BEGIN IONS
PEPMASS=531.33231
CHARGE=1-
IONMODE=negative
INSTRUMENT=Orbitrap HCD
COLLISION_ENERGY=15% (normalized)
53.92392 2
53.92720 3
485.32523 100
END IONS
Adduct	[M+HCOO]-
Candidate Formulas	C30H46O5 (-0.9 ppm), C23H49ClF2N4S (+1.3 ppm), C31H47FOS (+1.9 ppm), C25H49F3O3S (-2.8 ppm), C19H48ClN8O2P (+3.0 ppm); 37 CHNOPSFCl formulas within 5 ppm
Formula	C30H46O5
Fragments	485.32523 C30H45O5-
Class	Lipids and lipid-like molecules > Prenol lipids > Triterpenoids
Name	1-oxo-3beta,23-dihydroxyolean-12-en-28-oic acid
Smiles	CC1(C)CCC2(C(=O)O)CCC3(C)C(=CCC4C5(C)C(=O)CC(O)C(C)(CO)C5CCC43C)C2C1
Reported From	Juglans regia
